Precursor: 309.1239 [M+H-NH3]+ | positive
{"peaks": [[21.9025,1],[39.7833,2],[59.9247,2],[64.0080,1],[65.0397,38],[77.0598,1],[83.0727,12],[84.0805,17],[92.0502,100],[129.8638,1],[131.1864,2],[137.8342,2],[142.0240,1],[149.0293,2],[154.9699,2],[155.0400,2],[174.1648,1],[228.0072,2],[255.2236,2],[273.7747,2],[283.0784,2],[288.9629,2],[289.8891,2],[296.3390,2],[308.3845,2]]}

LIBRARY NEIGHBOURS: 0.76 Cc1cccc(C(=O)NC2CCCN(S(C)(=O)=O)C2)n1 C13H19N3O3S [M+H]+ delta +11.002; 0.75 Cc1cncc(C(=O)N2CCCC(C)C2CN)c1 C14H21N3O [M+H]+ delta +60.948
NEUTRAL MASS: 325.1426
FORMULA: C18H19N3O3
SMILES: COc1cc(C)cnc1C(=O)N1Cc2ccccc2CC1C(N)=O
INSTRUMENT: Bruker timsTOF Pro 2
COLLISION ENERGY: 60 eV
CCS: 176.1
